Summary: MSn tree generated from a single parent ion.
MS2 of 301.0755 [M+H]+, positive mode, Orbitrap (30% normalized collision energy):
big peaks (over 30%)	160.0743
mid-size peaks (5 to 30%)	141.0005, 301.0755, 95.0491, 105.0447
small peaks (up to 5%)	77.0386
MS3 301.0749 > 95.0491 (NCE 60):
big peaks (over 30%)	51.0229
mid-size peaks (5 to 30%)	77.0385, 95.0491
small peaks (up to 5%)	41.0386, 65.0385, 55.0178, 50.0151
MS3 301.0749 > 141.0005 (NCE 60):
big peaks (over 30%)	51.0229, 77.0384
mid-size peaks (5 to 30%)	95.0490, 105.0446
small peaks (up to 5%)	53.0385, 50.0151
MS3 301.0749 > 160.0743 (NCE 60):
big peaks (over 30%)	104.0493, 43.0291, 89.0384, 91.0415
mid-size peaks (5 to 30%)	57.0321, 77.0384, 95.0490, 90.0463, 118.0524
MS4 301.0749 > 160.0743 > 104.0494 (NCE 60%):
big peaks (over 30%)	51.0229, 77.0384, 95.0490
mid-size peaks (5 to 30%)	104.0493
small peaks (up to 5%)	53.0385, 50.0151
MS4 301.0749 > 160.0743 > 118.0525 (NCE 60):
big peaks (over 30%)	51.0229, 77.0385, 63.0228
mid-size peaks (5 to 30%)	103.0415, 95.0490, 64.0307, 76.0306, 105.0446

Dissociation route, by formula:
C14H13N4O2S+ -(C8H8N4)-> C6H5O2S+
C14H13N4O2S+ -(C6H5O2S)-> C8H8N4+ -(CH2N2)-> C7H6N2+
Q: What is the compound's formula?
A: C14H12N4O2S
Q: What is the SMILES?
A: Nc1nc(-c2ccccc2)nn1S(=O)(=O)c1ccccc1
